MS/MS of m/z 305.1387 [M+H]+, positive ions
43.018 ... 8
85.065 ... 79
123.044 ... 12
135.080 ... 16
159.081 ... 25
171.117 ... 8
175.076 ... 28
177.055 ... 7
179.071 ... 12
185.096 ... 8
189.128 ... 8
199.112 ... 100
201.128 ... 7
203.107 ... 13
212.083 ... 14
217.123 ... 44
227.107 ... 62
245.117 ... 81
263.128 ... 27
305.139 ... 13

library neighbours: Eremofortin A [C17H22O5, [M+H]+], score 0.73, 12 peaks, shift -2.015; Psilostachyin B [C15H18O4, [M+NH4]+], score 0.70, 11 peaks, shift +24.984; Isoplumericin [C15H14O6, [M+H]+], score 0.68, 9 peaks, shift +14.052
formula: C17H20O5
class: Organoheterocyclic compounds / Naphthofurans
np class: Terpenoids / Sesquiterpenoids / Eremophilane sesquiterpenoids
smiles: c12occ(C)c1C(OC(C)=O)C1(C)C(C)CCC3OC31C2=O
name: 1,10-Epoxydecompositin
main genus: Euryops
instrument: Orbitrap ID-X
collision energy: NCE 20
